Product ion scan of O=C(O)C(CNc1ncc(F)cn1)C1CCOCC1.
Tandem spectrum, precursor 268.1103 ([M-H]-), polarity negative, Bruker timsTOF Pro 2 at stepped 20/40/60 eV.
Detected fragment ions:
High: 112.031 [C4H3FN3-]	268.111 [C12H15FN3O3-]. Mid: 85.021	92.026 [C4H2N3-]. Low: 143.072 [C7H11O3-].
